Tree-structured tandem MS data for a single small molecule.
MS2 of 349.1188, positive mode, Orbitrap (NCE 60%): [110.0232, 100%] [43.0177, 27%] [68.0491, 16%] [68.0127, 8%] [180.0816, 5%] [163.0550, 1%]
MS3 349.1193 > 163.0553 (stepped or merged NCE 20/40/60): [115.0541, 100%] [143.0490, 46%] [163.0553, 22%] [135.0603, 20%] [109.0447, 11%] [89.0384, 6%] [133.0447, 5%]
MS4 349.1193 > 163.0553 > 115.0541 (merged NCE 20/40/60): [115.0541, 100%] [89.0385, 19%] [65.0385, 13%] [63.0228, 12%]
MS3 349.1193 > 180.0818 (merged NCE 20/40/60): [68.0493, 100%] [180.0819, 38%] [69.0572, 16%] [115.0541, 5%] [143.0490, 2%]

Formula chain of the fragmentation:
C17H18FN2O5+ -(C7H10N2O4)-> C10H8FO+ -(CHFO)-> C9H7+
C17H18FN2O5+ -(C7H7NO4)-> C10H11FNO+
- What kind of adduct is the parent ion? [M+H]+
- MolecularFormula: C17H17FN2O5
- SMILES: COC(=O)C1CC(Oc2ccccc2F)CN1C(=O)c1cc(C)on1
